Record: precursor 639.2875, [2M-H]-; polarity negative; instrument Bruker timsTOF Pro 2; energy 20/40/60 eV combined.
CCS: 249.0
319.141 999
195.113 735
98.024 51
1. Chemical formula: C15H20N4O4
2. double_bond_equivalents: 8
3. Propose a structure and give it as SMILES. C(C(=O)O)n1ccc(NC(=O)C2CC(=O)N(C3CCCC3)C2)n1
